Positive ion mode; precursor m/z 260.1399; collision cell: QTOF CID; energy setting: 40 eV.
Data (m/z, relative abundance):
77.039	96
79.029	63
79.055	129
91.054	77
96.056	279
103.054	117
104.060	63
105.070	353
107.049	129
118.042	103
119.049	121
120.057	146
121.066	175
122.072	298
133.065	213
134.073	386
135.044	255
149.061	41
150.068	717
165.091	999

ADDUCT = [M+H]+
FORMULA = C14H17N3O2
RDBE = 8
SMILES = COc1ccc(C(C)Nc2ncccn2)cc1OC
